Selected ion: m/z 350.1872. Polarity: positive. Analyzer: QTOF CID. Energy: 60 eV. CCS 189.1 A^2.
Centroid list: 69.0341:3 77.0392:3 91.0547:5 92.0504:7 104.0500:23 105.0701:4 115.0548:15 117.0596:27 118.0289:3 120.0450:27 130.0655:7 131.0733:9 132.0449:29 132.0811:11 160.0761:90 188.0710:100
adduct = [M+H]+
candidate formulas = C15H28ClF4NO (+1.1 ppm), C21H23N3O2 (+2.6 ppm), C18H27N3O2S (-7.1 ppm), C16H21F2N7 (-7.8 ppm); 38 CHNOPSFCl formulas within 10 ppm
formula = C21H23N3O2
precursor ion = C21H24N3O2+
smiles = O=C(c1ccc(N2CCCC2=O)cc1)N1CCC(c2ccccn2)CC1
